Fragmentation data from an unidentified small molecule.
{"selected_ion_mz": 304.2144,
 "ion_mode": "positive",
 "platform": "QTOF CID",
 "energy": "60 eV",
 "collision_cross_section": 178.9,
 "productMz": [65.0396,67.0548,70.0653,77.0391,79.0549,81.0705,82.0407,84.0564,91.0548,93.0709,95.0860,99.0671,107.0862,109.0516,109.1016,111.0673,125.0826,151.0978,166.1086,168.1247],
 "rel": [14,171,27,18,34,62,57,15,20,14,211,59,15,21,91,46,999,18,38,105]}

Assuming [M+H]+, subtracting the adduct gives 304.2144 - 1.0073 = 303.2071 Da for the neutral.
My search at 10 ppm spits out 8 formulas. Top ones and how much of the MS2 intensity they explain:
C13H26FN5O2 +0.2 ppm, 96%
C14H30N3O2P -1.5 ppm, 98%
C16H25N5O +4.0 ppm, 100%
C13H29N5OS -7.1 ppm, 94%
Consensus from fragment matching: C16H25N5O (+4.0 ppm error, RDBE 7).
Interpreting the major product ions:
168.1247 C7H14N5+, loss of C9H12O
125.0826 C5H9N4+, loss of C11H17NO
109.1016 C8H13+, loss of C8H13N5O
95.0860 C7H11+, loss of C9H15N5O
67.0548 C5H7+, loss of C11H19N5O
For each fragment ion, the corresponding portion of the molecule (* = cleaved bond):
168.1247 *N1CCN(c2nc(C)n[nH]2)CC1
109.1016 *CC1CC2CCC1C2
95.0860 *C1CC2CCC1C2
67.0548 *C1CCC(*)C1
Answer: 2-{bicyclo[2.2.1]heptan-2-yl}-1-[4-(3-methyl-1H-1,2,4-triazol-5-yl)piperazin-1-yl]ethan-1-one; C16H25N5O; Cc1n[nH]c(N2CCN(C(=O)CC3CC4CCC3C4)CC2)n1
